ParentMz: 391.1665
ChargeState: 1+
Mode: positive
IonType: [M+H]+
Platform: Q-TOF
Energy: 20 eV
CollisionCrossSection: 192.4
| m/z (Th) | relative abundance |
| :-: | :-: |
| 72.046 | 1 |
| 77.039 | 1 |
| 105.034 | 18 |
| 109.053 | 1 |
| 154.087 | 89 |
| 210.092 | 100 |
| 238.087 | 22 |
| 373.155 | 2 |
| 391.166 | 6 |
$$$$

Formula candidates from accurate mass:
C23H22N2O4 (+3.2 ppm), C17H30ClF3O2S (-3.8 ppm), C15H32ClO7P (+4.6 ppm), C17H31N2O2PS2 (+7.1 ppm), C15H21F3N6O3 (-9.0 ppm); 122 CHNOPSFCl formulas within 10 ppm
Deduce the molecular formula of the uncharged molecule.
C23H22N2O4
Main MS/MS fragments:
238.087 C15H12NO2+, 210.092 C14H12NO+, 154.087 C8H12NO2+, 105.034 C7H5O+
Write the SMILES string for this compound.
O=C(NC(C(=O)N1CCOC(c2ccco2)C1)c1ccccc1)c1ccccc1
Name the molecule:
N-{2-[2-(furan-2-yl)morpholin-4-yl]-2-oxo-1-phenylethyl}benzamide
